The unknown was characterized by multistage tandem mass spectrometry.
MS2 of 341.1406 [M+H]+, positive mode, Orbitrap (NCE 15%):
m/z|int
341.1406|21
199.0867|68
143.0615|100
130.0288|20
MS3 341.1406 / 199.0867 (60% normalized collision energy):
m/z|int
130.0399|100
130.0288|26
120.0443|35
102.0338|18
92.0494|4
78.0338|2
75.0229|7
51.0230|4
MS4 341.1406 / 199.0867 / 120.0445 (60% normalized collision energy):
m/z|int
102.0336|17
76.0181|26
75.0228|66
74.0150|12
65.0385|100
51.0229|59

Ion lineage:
C18H18FN4O2+, minus C6H7FN2O gives C12H11N2O+, minus C5H5N gives C7H6NO+
Formula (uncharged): C18H17FN4O2
Which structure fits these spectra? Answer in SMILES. C1CN(C(=O)c2cccc(C#N)c2)CC1Oc1ncnc(CC)c1F
